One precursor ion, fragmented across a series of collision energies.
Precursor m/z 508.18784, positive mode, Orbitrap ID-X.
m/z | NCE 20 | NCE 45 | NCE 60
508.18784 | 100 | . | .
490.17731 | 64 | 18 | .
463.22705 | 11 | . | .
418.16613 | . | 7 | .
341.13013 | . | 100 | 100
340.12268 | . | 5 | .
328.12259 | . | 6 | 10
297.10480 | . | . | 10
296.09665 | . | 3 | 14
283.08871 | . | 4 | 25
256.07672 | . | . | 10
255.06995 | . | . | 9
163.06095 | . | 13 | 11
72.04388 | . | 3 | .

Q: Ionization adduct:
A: [M+H]+
Q: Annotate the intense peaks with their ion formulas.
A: 490.17731 C23H24N9O2S+; 328.12259 C16H18N5OS+; 296.09665 C15H14N5S+; 163.06095 C7H7N4O+
Q: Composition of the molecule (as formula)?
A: C23H25N9O3S
Q: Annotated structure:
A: CNc1ccc(-c2nc(N3CCOCC3)c3sc(CN(C)c4ncc(C(=O)NO)cn4)cc3n2)cn1
